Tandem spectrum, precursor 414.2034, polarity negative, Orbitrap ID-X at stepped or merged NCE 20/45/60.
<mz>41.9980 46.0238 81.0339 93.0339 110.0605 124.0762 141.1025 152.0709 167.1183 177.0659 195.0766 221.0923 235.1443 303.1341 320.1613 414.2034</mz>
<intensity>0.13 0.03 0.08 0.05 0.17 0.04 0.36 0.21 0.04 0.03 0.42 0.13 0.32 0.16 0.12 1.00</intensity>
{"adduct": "[M-H]-", "formula": "C22H29N3O5", "smiles": "COC(=O)c1c(C)[nH]c(C(=O)N2CCC(CC(=O)NCc3ccc(C)o3)CC2)c1C"}
